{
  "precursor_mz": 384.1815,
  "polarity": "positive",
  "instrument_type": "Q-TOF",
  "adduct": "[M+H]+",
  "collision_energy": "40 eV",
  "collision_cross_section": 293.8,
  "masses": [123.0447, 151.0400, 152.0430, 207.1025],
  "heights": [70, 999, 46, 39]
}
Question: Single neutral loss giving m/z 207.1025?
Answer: C10H11NO2
Question: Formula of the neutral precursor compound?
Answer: C22H25NO5
Question: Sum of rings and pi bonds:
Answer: 11
Question: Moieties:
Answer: carboxylic acid, amide, methoxy, benzene ring
Question: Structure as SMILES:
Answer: COc1cc(C(=O)NC2(C(=O)O)Cc3ccccc3C2)ccc1OCC(C)C
Question: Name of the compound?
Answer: 2-[3-methoxy-4-(2-methylpropoxy)benzamido]-2,3-dihydro-1H-indene-2-carboxylic acid
